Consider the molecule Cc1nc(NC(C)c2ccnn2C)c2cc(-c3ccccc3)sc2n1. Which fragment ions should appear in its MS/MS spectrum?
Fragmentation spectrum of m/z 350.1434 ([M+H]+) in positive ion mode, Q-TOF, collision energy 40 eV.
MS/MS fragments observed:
[109.077] 0.20 | [168.069] 0.02 | [201.049] 0.04 | [225.049] 0.27 | [242.075] 1.00
CCS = 191.3
